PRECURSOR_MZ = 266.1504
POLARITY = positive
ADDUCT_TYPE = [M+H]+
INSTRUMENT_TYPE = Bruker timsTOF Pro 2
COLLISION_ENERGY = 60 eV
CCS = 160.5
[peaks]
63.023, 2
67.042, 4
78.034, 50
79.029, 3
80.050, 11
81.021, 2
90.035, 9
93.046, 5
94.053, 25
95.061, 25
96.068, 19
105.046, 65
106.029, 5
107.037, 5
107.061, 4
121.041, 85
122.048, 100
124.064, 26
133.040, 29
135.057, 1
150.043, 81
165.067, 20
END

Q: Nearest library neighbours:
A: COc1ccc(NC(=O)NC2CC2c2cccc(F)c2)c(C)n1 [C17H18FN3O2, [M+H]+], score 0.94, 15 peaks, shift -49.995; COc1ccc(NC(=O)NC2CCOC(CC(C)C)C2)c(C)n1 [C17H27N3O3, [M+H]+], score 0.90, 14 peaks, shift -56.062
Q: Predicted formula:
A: C13H19N3O3
Q: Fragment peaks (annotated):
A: 150.043 C7H6N2O2+, 122.048 C6H6N2O+, 121.041 C6H5N2O+
Q: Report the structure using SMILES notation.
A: COc1ccc(NC(=O)NCC2CCCO2)c(C)n1
